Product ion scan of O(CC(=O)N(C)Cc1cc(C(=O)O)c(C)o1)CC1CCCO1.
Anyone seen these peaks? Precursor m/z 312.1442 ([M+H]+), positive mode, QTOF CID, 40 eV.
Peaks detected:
[mass=79.0183;height=5 (C5H3O+), mass=85.0656;height=4 (C5H9O+), mass=93.0339;height=2 (C6H5O+), mass=121.0289;height=56 (C7H5O2+), mass=139.0395;height=100 (C7H7O3+)]
